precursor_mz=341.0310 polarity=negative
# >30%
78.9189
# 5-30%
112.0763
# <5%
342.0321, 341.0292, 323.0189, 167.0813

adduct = [M-H]-
formula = C14H16BrFN2O2
fragments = 323.0189 C14H13BrFN2O-; 167.0813 C8H11N2O2-; 112.0763 C6H10NO-; 78.9189 Br-
diagnostic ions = 78.9189 = bromide
smiles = NC(=O)C1(CNC(=O)c2cc(F)cc(Br)c2)CCCC1
instrument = Bruker timsTOF Pro 2
collision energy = 40 eV
ccs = 171.0
